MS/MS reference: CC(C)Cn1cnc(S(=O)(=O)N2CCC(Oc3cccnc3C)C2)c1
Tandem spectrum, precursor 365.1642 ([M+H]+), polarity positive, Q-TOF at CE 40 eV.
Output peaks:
110.0604/1.000, 136.0878/0.064, 155.0643/0.077, 171.0591/0.120, 173.0747/0.064, 187.0542/0.457, 200.0493/0.266, 256.1126/0.271
CCS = 186.2
